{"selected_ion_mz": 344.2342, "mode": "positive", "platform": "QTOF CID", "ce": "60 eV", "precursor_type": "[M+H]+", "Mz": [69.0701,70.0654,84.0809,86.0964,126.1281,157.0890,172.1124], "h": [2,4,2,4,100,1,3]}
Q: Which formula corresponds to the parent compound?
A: C20H29N3O2
Q: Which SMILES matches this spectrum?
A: CC(C)(C(=O)Nc1cccc(C2CCCC(=O)N2)c1)N1CCCCC1
Q: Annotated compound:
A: 2-methyl-N-[3-(6-oxopiperidin-2-yl)phenyl]-2-(piperidin-1-yl)propanamide
